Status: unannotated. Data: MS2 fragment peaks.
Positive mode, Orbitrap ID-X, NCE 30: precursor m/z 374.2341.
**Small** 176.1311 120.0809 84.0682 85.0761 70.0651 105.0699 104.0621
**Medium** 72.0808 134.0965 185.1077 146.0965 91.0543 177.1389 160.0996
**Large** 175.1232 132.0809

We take [M+H]+, so the intact neutral weighs 374.2341 - 1.0073 = 373.2268 Da.
5 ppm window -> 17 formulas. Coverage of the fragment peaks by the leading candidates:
C23H27N5 +0.5 ppm, 100%
C20H28FN5O -2.6 ppm, 100%
C22H32ClN3 -4.4 ppm, 100%
Candidate C23H27N5 preferred (+0.5 ppm, RDBE 13); candidates such as C22H32ClN3 achieve the same coverage only with more heteroatom kinds.
Product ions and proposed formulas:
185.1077 C12H13N2+, loss of C11H15N3
175.1232 C11H15N2+, loss of C12H13N3
146.0965 C10H12N+, loss of C13H16N4
134.0965 C9H12N+, loss of C14H16N4
132.0809 C9H10N+, loss of C14H18N4
91.0543 C7H7+, loss of C16H21N5; benzyl/tropylium
72.0808 C4H10N+, loss of C19H18N4
Verdict: SANT-1, formula C23H27N5, SMILES c1ccccc1CN1CCN(N=Cc2c(C)nn(-c3ccccc3)c2C)CC1.
Class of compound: Azoles / Pyrazoles
